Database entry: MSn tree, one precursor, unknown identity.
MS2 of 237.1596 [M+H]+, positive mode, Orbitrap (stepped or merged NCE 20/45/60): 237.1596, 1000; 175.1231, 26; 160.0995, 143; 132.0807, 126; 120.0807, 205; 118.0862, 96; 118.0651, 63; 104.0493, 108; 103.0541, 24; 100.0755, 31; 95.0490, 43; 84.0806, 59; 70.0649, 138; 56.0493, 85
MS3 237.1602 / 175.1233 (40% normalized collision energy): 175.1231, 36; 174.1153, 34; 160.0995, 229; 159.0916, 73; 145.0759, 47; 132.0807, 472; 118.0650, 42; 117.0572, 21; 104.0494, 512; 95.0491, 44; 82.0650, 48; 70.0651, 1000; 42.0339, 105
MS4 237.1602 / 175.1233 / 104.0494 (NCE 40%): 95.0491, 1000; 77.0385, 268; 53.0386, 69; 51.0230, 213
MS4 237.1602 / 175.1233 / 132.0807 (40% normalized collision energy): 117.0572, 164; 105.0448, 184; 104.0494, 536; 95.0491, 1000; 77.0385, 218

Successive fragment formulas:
C13H21N2O2+, minus C2H6O2 gives C11H15N2+, minus C4H9N gives C7H6N+
C13H21N2O2+, minus C2H6O2 gives C11H15N2+, minus C2H5N gives C9H10N+
Formula: C13H20N2O2
Smiles: C(O)(CO)CN1CCN(c2ccccc2)CC1
